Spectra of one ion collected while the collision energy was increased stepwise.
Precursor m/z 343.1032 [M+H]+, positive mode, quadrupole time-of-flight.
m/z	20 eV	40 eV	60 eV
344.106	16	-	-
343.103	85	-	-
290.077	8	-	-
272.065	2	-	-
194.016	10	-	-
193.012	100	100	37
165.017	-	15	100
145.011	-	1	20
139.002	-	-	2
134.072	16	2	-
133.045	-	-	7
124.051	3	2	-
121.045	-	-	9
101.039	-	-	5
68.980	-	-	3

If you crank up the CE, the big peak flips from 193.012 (C10H6FOS+) to 165.017 (C9H6FS+).
Formula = C17H15FN4OS
Smiles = Cc1cc(NC(=O)c2sc3ccc(F)cc3c2C)n(CCC#N)n1
